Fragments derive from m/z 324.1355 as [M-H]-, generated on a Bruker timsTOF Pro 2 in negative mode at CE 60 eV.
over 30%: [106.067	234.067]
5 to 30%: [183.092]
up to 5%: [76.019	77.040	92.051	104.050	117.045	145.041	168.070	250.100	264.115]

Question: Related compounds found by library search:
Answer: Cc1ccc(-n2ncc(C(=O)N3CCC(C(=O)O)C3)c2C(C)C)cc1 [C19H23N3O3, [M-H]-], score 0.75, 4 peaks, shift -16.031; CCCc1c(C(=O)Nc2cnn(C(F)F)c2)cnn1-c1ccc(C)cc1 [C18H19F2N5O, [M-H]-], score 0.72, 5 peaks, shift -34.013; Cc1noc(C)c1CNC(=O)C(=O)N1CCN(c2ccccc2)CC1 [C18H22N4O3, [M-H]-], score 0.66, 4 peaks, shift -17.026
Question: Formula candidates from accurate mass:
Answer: C18H19N3O3 (+0.4 ppm), C10H24ClN7OS (-7.3 ppm), C13H25FNO5P (-8.2 ppm); 39 CHNOPSFCl formulas within 10 ppm
Question: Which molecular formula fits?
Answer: C18H19N3O3
Question: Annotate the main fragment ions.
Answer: 250.100 C15H12N3O-, 234.067 C14H8N3O-, 183.092 C12H11N2-, 106.067 C7H8N-, 77.040 C6H5-
Question: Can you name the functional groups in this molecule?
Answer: carboxylic acid; amide; aniline nitrogen; benzene ring; pyridine; pyrrolidine
Question: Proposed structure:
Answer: CN(c1ccccc1)c1ccc(C(=O)N2CCCC2C(=O)O)cn1
